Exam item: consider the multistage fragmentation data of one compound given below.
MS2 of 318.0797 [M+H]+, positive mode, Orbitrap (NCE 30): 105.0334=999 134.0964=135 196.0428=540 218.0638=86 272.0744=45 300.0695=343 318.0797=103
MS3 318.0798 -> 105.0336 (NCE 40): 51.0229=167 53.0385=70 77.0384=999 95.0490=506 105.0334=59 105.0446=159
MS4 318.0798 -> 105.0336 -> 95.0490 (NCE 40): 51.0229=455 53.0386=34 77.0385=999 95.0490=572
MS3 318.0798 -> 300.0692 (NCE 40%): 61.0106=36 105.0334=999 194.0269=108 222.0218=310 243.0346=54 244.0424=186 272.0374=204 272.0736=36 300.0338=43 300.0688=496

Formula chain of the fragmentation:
C16H16NO4S+ -(C9H11NO3S)-> C7H5O+
C16H16NO4S+ -(H2O)-> C16H14NO3S+
Formula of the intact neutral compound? C16H15NO4S
SMILES: O=C(O)CC1CC(C(=O)c2ccccc2)=C2SCCN2C1=O
